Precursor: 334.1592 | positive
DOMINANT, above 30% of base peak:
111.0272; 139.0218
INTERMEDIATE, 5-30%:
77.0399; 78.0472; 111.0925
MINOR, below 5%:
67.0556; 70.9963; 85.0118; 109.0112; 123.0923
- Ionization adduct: [M+H]+
- Deduce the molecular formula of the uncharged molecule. C17H23N3O2S
- Label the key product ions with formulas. 139.0218 C7H7OS+; 111.0925 C6H11N2+; 111.0272 C6H7S+
- how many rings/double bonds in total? 8
- Translate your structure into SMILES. Cc1cc(C(=O)NC2CCOC2c2c(C)nn(C)c2C)c(C)s1
- Instrument: Bruker timsTOF Pro 2
- Collision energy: 60 eV
- CCS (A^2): 183.0
